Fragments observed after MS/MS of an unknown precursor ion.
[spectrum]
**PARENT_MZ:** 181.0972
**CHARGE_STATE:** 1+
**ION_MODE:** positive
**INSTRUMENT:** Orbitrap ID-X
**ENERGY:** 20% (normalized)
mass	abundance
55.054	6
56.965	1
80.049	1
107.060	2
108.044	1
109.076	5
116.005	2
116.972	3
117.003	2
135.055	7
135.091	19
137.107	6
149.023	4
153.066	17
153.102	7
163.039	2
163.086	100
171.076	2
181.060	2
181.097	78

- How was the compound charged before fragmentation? [M+H]+
- Neutral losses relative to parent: H2O (water) to 163.086; C2H4 (ethylene) to 153.066; CH2O2 (formic acid (or H2O + CO)) to 135.091
- Elemental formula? C9H12N2O2
- Translate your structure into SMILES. C(C)n1cc(C(=O)O)c(C2CC2)n1
